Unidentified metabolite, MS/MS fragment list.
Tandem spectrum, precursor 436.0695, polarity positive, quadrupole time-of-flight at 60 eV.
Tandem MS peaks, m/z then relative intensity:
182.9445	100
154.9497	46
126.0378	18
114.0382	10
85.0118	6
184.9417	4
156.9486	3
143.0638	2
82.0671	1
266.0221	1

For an [M+H]+ ion, the uncharged species has mass 436.0695 - 1.0073 = 435.0622 Da.
Allowing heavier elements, C19H22BrN3O2S fits at +1.4 ppm (RDBE 10).
Can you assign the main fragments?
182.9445 C7H4BrO+, loss of C12H19N3OS
154.9497 C6H4Br+, loss of C13H19N3O2S
126.0378 C6H8NS+, loss of C13H15BrN2O2
114.0382 C5H8NS+, loss of C14H15BrN2O2
Cleavage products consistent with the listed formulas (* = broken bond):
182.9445 *C(=O)c1ccc(Br)cc1
154.9497 *c1ccc(Br)cc1
126.0378 *CCc1csc(C)n1
114.0382 *Cc1csc(C)n1
All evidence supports C19H22BrN3O2S with the connectivity Cc1nc(CCNC(=O)C2CCN(C(=O)c3ccc(Br)cc3)CC2)cs1.
